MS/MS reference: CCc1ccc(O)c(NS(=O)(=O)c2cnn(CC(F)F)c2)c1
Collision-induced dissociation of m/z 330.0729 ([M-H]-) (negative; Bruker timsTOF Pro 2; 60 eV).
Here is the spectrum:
strong (>30%): 131.0423
medium (5-30%): 91.0105 91.0293 111.0356
